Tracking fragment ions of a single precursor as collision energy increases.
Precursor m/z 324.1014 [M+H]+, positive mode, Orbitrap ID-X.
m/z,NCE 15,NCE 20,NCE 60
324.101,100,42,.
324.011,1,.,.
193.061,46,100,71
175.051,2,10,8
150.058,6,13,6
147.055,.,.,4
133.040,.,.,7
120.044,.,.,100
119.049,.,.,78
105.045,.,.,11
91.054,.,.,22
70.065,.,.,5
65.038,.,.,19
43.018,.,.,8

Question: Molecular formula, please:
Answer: C14H17N3O4S
Question: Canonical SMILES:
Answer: n1[nH]c(-c2ccc(C)o2)cc1C(=O)N1CCC(S(C)(=O)=O)C1
